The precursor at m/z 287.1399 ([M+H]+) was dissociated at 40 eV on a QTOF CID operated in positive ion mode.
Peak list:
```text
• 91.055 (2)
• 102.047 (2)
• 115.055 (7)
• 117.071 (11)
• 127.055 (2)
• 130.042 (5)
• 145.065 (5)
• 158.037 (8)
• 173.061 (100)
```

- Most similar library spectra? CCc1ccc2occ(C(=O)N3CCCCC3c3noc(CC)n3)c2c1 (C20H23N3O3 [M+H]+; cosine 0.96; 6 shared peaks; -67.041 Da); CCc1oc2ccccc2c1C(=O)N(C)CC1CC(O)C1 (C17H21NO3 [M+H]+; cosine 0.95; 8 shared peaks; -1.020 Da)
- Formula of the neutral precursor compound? C16H18N2O3
- Elemental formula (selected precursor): C16H19N2O3+
- Fragment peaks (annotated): 173.061 C11H9O2+; 158.037 C10H6O2+; 145.065 C10H9O+; 130.042 C9H6O+; 117.071 C9H9+; 115.055 C9H7+
- Compound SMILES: CCc1oc2ccccc2c1C(=O)N1CC(C)(C(N)=O)C1
